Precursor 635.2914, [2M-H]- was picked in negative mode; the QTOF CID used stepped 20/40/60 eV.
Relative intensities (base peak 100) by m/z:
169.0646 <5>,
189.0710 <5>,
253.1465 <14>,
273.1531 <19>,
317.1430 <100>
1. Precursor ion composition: C32H37F2N8O4-
2. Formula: C16H19FN4O2
3. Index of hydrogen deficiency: 9
4. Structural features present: carboxylic acid; tertiary amine; benzene ring; aryl fluoride
5. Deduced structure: CCC(C(=O)O)N1CCn2c(Cc3ccccc3F)nnc2C1
6. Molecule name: 2-{3-[(2-fluorophenyl)methyl]-5H,6H,7H,8H-[1,2,4]triazolo[4,3-a]pyrazin-7-yl}butanoic acid
